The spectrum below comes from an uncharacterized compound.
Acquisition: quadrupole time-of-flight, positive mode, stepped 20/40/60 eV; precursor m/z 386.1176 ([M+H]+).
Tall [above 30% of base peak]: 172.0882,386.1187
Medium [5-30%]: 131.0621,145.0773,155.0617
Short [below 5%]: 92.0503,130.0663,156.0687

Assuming [M+H]+, what neutral mass results? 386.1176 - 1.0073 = 385.1103 Da.
Formula: C19H19N3O4S, +1.8 ppm, RDBE 12 (one of 135 candidates at 10 ppm).
Can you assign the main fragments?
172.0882 C10H10N3+, loss of C9H10O4S
155.0617 C10H7N2+, loss of C9H13NO4S
145.0773 C9H9N2+, loss of C10H11NO4S
Parts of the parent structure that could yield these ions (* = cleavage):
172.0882 *Nc1cc(C)nn1-c1ccccc1
155.0617 *c1cc(C)nn1-c1ccccc1
145.0773 *c1cc(*)n(-c2ccccc2)n1
ID: c1cc(CC(=O)OC)ccc1S(=O)(=O)Nc1cc(C)nn1-c1ccccc1  FORMULA: C19H19N3O4S
